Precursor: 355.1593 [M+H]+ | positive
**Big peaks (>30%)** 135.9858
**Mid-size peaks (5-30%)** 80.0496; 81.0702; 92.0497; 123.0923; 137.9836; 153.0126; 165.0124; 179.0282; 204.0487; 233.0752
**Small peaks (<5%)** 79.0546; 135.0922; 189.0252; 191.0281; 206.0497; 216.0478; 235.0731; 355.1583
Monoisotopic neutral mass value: 354.1514
Deduce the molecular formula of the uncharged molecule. C19H22N4OS
Precursor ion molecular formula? C19H23N4OS+
Main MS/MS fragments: 233.0752 C12H13N2OS+, 204.0487 C11H10NOS+, 135.9858 C6H2NOS+, 123.0923 C7H11N2+, 81.0702 C6H9+
Assigned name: 2-(4-{methyl[(pyridin-2-yl)methyl]amino}azepane-1-carbonyl)thiophene-3-carbonitrile
Please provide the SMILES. CN(Cc1ccccn1)C1CCCN(C(=O)c2sccc2C#N)CC1
Instrument: Bruker timsTOF Pro 2
CE: 40 eV
CCS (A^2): 176.3
